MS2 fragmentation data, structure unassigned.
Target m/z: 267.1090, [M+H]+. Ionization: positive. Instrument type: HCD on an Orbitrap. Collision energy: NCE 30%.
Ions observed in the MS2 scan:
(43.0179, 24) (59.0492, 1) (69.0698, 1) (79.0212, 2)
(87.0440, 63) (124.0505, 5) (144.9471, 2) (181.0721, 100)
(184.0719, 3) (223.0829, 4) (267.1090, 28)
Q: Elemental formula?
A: C11H14N4O4
Q: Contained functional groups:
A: imidazole, pyrimidine
Q: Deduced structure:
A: Cn1c(=O)c2c(ncn2CC2OCCO2)n(C)c1=O
Q: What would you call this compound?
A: Doxofylline
